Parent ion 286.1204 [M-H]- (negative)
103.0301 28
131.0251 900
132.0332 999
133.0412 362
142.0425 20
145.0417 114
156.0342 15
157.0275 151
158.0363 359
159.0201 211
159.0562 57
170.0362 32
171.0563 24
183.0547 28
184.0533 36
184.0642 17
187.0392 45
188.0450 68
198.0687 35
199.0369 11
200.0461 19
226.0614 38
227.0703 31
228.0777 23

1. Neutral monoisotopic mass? 287.1270
2. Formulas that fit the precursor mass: C15H17N3O3 (+2.4 ppm), C15H20ClF2N (+8.5 ppm), C8H22FN5OS2 (+9.4 ppm); 27 CHNOPSFCl formulas within 10 ppm
3. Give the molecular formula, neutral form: C15H17N3O3
4. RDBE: 9
5. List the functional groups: amide; benzene ring; imidazole
6. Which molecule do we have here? 2-ethoxy-5-{6-oxa-1-azaspiro[3.3]heptane-1-carbonyl}-1H-1,3-benzodiazole
7. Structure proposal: C(=O)(c1ccc2[nH]c(OCC)nc2c1)N1CCC12COC2
8. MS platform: Bruker timsTOF Pro 2
9. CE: 60 eV
10. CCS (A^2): 175.1
